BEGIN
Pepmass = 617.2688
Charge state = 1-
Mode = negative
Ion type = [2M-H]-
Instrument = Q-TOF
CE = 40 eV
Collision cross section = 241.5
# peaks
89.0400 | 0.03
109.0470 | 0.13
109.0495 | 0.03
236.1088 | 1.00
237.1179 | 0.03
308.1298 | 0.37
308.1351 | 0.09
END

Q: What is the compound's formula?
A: C16H20FNO4
Q: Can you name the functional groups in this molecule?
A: carboxylic acid, amide, benzene ring, aryl fluoride
Q: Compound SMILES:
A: c1(C(=O)N(CCC(=O)O)C2CCOCC2)cc(C)ccc1F
